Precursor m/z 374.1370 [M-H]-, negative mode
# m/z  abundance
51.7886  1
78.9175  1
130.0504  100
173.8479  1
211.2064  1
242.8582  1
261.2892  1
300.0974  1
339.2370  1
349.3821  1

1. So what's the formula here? C18H21N3O6
2. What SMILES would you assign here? COc1ccc(-c2noc(CCCC(=O)N3CCOC(C(=O)O)C3)n2)cc1
3. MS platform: Bruker timsTOF Pro 2
4. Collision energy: 60 eV
5. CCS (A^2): 200.2
